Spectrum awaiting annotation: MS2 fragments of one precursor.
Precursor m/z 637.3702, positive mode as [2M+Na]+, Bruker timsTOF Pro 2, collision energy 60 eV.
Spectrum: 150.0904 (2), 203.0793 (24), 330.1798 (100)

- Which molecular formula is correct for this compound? C16H25N3O3
- What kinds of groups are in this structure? carboxylic acid; amide; pyrazole
- Top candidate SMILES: CCC(CC)(CNC(=O)c1ccn(C2CCCC2)n1)C(=O)O
